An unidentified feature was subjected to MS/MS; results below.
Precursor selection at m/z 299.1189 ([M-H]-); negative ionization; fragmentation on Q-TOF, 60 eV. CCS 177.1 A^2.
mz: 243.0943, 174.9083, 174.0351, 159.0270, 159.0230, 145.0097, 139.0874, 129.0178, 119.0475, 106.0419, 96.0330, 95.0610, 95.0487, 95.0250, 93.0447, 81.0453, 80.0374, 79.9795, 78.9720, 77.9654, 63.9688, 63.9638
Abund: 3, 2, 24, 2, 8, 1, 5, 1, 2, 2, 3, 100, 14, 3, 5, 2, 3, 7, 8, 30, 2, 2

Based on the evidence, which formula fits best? C12H20N4O3S. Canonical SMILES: CCC(=O)N1CCC(NS(=O)(=O)c2cn(C)c(C)n2)C1. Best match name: 1,2-dimethyl-N-(1-propanoylpyrrolidin-3-yl)-1H-imidazole-4-sulfonamide.
